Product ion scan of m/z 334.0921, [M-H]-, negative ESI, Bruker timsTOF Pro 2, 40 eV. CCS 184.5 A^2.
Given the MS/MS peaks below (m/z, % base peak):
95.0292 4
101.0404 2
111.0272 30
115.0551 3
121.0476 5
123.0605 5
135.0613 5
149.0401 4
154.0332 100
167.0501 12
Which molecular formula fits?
C17H18FNO3S
Output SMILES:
Cc1cc(C(=O)NCC(Cc2cccc(F)c2)C(=O)O)c(C)s1
